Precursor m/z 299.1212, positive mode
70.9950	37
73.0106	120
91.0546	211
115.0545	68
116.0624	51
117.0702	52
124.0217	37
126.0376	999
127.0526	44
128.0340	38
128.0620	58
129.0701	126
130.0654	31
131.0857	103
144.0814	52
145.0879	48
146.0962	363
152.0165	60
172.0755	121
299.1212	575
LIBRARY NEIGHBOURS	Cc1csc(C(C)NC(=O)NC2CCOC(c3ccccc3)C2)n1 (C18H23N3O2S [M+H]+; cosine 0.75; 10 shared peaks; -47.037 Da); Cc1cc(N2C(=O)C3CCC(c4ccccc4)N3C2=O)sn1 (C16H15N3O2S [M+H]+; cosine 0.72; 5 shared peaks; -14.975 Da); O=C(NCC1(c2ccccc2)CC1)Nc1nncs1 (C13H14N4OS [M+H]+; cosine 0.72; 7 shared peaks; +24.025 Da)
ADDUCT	[M+H-CH3OH]+
NEUTRAL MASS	330.1402
FORMULA	C18H22N2O2S
FRAGMENTS	172.0755 C11H10NO+, 146.0962 C10H12N+, 129.0701 C10H9+, 126.0376 C6H8NS+, 91.0546 C7H7+
DIAGNOSTIC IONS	91.0546 = benzyl/tropylium
SMILES	COC(C)c1nc(C)c(C(=O)N2CCc3ccccc3CC2)s1
INSTRUMENT	Bruker timsTOF Pro 2
COLLISION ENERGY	stepped 20/40/60 eV
CCS	166.5
